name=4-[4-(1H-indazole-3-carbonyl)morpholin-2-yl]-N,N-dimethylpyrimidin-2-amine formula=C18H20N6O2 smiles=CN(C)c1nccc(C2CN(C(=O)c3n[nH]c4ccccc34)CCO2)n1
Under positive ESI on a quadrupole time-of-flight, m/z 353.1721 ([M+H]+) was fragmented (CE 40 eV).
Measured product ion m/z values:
117.045 (31)(C7H5N2+) 138.104 (167)(C7H12N3+) 144.056 (294)(C8H6N3+) 145.041 (999)(C8H5N2O+) 166.099 (144)(C8H12N3O+) 188.083 (301)(C10H10N3O+) 209.141 (208)(C10H17N4O+) 282.136 (44)(C15H16N5O+)
